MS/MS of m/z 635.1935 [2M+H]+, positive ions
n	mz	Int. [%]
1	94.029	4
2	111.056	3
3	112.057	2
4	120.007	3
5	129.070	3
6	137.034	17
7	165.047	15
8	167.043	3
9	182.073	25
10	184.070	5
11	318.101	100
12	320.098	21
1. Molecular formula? C16H16ClN3O2
2. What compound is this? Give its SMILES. NC(=O)c1c[nH]c(C(=O)NCC2(c3cccc(Cl)c3)CC2)c1
3. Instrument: Bruker timsTOF Pro 2
4. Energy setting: 20/40/60 eV combined
5. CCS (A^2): 240.3
